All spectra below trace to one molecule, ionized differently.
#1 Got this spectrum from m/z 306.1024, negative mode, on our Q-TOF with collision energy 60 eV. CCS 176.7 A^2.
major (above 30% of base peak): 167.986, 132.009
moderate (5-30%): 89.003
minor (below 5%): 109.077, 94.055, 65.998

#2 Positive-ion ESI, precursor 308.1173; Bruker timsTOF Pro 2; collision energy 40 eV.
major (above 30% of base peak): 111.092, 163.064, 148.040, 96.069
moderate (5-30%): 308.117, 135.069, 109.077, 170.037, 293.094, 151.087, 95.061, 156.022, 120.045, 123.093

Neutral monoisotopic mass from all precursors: 307.1097 from 306.1024 as [M-H]-, 307.1100 from 308.1173 as [M+H]+.
formula	C15H18ClN3O2
fragments	from the [M+H]+ precursor, 170.037 C8H9ClNO+; 148.040 C8H6NO2+; 111.092 C6H11N2+; 109.077 C6H9N2+; 96.069 C5H8N2+
smiles	COc1ccc(NC(=O)Cn2ccnc2C(C)C)cc1Cl
